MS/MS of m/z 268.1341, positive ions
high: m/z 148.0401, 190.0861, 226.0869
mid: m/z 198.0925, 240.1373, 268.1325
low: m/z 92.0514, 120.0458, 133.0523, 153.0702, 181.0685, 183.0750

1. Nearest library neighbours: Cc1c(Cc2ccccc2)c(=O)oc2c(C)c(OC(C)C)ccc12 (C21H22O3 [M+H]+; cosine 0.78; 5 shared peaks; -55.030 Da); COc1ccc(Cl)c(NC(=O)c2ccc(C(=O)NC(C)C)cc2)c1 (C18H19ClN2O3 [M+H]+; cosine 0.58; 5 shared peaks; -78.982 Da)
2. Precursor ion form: [M+H-CH3OH]+
3. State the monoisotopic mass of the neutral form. 299.1521
4. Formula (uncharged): C18H21NO3
5. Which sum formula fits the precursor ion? C17H18NO2+
6. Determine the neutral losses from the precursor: CO (carbon monoxide) to 240.1373; C3H6 (propene) to 226.0869; C6H6 (benzene) to 190.0861
7. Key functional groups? amide; methoxy; benzene ring
8. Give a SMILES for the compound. CCCOc1ccccc1NC(=O)C(OC)c1ccccc1
9. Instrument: Bruker timsTOF Pro 2
10. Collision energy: 20 eV
